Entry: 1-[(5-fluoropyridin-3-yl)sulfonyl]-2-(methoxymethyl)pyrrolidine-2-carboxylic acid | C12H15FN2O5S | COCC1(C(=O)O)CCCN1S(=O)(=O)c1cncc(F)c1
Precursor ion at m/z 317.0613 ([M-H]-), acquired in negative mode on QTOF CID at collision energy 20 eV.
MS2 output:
m/z 159.987 [100](C5H3FNO2S-) 96.026 [16](C5H3FN-) 317.063 [12](C12H14FN2O5S-) 177.084 [12] 241.046 [5](C10H10FN2O2S-).
CCS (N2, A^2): 162.3
